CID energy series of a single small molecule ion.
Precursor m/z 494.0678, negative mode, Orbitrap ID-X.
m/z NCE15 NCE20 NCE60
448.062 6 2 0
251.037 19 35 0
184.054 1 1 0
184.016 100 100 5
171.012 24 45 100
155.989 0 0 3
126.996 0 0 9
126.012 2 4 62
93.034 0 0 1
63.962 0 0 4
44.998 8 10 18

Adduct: [M+HCOO]-
Formula: C21H20ClNO6S
Smiles: COc1ccc(S(=O)(=O)C(CNC(=O)COc2ccc(Cl)cc2)c2ccco2)cc1
